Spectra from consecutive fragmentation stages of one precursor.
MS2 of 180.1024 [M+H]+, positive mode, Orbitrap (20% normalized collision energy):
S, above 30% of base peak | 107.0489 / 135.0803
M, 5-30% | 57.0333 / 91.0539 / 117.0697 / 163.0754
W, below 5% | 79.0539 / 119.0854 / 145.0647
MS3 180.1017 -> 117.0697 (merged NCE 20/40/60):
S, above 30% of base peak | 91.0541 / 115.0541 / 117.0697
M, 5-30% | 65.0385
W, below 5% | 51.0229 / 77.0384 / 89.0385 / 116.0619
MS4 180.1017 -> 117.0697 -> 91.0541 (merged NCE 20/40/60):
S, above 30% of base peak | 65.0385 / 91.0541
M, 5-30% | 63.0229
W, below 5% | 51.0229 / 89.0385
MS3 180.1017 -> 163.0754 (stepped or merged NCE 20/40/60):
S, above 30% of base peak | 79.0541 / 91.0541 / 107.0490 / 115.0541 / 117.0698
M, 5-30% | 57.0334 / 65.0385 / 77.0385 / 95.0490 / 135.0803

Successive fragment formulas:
C10H14NO2+ -(CH5NO2)-> C9H9+ -(C2H2)-> C7H7+
C10H14NO2+ -(H3N)-> C10H11O2+
1. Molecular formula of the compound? C10H13NO2
2. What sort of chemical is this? Organic acids and derivatives > Carboxylic acids and derivatives
3. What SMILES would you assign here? C(N)(CC)(C(=O)O)c1ccccc1
4. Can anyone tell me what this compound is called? 2-amino-2-phenylbutanoic acid
